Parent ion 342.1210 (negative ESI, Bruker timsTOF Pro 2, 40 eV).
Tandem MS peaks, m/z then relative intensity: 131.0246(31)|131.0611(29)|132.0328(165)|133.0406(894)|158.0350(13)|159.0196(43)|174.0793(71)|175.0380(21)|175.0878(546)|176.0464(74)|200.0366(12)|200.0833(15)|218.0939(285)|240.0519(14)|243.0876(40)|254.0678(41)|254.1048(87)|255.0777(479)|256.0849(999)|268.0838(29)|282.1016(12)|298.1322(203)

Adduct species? [M-H]-. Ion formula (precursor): C16H16N5O4-. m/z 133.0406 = C7H5N2O-. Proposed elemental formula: C16H17N5O4. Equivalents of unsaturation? 11. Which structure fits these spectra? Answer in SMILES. CC(C)n1c(=O)[nH]c2ccc(C(=O)Nc3ccn(CC(=O)O)n3)cc21.
